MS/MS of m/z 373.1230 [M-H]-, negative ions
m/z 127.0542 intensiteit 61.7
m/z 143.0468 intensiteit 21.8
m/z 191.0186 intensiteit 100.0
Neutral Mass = 374.1300
Formula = C19H22N2O4S
Smiles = O=C(O)C(C1CC1)N1CCN(S(=O)(=O)c2ccc3ccccc3c2)CC1
Instrument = Bruker timsTOF Pro 2
Collision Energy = 40 eV
Ccs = 194.7
